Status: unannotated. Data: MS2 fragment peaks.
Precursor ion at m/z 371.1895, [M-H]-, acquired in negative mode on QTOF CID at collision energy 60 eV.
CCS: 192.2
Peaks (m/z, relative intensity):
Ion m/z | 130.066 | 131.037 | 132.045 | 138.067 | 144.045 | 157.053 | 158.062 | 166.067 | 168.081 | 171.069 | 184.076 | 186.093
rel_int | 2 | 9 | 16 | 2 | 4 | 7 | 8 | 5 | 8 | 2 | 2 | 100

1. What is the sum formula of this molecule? C20H25FN4O2
2. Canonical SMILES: C1CCC(C(=O)NC2CCc3nc(COC)nn3C2)(c2ccccc2F)C1
